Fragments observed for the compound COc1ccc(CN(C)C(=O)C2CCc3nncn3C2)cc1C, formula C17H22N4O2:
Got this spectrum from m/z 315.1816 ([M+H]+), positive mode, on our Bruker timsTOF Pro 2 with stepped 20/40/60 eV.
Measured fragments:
91.055/120
119.050/28
120.058/53
135.082/1000
315.182/940
Collision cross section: 178.3
